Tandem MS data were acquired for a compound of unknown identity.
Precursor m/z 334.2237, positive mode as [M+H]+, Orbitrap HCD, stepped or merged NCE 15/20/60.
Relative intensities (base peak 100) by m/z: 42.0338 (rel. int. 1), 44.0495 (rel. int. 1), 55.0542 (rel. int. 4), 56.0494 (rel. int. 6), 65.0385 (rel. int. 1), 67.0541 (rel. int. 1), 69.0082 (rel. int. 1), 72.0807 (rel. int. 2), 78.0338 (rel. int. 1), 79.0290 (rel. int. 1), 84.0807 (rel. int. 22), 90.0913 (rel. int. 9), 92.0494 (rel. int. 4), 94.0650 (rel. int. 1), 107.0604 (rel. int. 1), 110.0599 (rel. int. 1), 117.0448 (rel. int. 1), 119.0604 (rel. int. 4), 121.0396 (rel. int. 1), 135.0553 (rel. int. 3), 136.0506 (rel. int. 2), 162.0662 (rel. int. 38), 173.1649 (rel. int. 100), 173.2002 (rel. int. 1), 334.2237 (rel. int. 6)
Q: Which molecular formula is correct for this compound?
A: C17H27N5O2
Q: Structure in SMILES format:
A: C1CN(C(=O)Nc2ccc(C3CC3)nn2)CCC1N(C)CCCO
